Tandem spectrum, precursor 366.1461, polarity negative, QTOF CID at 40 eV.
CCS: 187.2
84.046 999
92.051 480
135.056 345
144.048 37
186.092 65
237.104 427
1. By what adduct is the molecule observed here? [M-H]-
2. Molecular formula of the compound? C20H21N3O4
3. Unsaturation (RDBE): 12
4. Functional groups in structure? carboxylic acid; amide; lactam; benzene ring; pyridine
5. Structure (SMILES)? Cc1ncc(C(=O)O)cc1C(=O)NCc1ccc(CN2CCCC2=O)cc1
